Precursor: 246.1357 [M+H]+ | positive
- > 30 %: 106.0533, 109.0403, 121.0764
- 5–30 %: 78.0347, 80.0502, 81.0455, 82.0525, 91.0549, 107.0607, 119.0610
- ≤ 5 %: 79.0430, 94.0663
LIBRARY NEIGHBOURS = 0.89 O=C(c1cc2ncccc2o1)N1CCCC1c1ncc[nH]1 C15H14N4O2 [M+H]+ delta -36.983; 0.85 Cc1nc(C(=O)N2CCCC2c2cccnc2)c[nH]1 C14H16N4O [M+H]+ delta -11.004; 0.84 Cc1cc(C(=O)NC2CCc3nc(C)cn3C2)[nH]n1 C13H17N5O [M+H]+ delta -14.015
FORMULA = C12H15N5O
FRAGMENTS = 121.0764 C7H9N2+, 109.0403 C5H5N2O+, 106.0533 C6H6N2+
RDBE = 8
SMILES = Cn1nccc1C(=O)N1CCCC1c1ncc[nH]1
NAME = 5-[2-(1H-imidazol-2-yl)pyrrolidine-1-carbonyl]-1-methyl-1H-pyrazole
INSTRUMENT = Bruker timsTOF Pro 2
COLLISION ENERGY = 60 eV
